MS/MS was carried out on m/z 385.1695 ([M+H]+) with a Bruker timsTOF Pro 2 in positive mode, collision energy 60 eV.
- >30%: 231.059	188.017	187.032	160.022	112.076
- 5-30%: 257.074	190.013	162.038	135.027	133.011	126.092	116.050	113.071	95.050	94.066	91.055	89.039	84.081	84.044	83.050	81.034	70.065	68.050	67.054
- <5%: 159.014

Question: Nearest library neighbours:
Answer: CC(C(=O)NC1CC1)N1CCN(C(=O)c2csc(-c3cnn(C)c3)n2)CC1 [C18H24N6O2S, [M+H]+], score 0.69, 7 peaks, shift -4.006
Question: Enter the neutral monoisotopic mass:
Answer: 384.1620
Question: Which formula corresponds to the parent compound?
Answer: C20H24N4O2S
Question: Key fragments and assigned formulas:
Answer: 231.059 C12H11N2OS+; 188.017 C10H6NOS+; 187.032 C10H7N2S+; 160.022 C9H6NS+; 112.076 C6H10NO+
Question: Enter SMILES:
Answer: O=C1CCC(N2CCN(C(=O)c3nc(-c4ccccc4)cs3)CC2)CCN1
